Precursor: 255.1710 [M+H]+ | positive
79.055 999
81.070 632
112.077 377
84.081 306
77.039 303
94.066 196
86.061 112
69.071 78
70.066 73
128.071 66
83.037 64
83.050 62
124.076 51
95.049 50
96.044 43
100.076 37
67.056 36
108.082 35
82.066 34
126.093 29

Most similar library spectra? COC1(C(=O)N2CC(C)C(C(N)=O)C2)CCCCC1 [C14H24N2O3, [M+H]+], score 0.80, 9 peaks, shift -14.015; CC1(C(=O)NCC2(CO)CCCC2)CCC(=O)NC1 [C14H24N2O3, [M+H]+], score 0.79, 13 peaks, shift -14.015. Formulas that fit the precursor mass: C10H23FN2O4 (-1.8 ppm), C13H22N2O3 (+2.7 ppm), C8H23ClN6O (+6.0 ppm); 8 CHNOPSFCl formulas within 10 ppm. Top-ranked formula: C13H22N2O3. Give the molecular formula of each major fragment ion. 112.077 C6H10NO+; 84.081 C5H10N+; 81.070 C6H9+; 79.055 C6H7+; 77.039 C6H5+. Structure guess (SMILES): CC1(C(=O)NC2CCCOCC2)CCC(=O)NC1. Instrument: Bruker timsTOF Pro 2. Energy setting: 60 eV. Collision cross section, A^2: 161.5.
